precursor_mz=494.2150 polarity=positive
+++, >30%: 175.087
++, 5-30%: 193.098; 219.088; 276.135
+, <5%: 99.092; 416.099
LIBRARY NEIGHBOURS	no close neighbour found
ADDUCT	[M+H]+
NEUTRAL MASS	493.2074
FORMULA	C24H27N7O5
FRAGMENTS	276.135 C14H18N3O3+, 219.088 C10H11N4O2+, 193.098 C10H13N2O2+, 175.087 C10H11N2O+
RDBE	15
NAME	FGFR4-IN-1
SMILES	COCCNc1cc(NC(=O)N2CCCc3cc(CN4CCOCC4=O)c(C=O)nc32)ncc1C#N
INSTRUMENT	Orbitrap ID-X
COLLISION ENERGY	NCE 30
